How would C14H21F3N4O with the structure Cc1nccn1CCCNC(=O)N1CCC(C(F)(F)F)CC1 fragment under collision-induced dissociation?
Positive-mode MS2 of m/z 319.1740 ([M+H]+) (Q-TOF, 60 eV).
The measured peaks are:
abundant (>30%): 97.0454,117.0519 [C6H7F2+],118.0475 [C5H6F2N+],138.0539 [C5H7F3N+],180.0642 [C7H9F3NO+] | less abundant (5-30%): 77.0204 [C3H3F2+],77.0392,137.0583 [C6H8F3+]
CCS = 172.7
